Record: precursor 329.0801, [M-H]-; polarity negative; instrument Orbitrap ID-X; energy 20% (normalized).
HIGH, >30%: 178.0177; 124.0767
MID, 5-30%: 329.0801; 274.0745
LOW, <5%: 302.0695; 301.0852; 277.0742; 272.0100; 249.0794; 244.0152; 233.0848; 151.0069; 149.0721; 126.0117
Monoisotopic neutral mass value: 330.0884. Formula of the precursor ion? C16H14ClN4O2-. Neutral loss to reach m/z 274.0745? C2HNO. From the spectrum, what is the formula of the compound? C16H15ClN4O2. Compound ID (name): ESI-09. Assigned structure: CC(C)(C)c1cc(C(=O)C(C#N)=NNc2cccc(Cl)c2)no1.
